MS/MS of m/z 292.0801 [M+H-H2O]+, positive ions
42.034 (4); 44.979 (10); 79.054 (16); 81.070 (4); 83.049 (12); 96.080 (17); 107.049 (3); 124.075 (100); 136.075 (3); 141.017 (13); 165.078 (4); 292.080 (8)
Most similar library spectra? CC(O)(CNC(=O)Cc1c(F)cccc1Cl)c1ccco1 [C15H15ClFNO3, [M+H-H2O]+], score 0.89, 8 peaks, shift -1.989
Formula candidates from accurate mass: C15H16FNO3S (-0.3 ppm), C15H14ClF2N3 (-3.4 ppm), C14H15NO7 (-4.7 ppm); 25 CHNOPSFCl formulas within 5 ppm
Which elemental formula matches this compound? C15H16FNO3S
What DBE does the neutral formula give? 8
SMILES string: CC(O)(CNC(=O)CSc1ccc(F)cc1)c1ccco1
Which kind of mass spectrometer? Orbitrap ID-X
Energy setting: stepped or merged NCE 20/30/60
